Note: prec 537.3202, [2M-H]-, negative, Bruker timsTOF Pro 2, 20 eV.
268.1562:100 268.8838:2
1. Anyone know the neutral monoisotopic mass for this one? 269.1627
2. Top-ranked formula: C14H23NO4
3. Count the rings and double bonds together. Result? 4
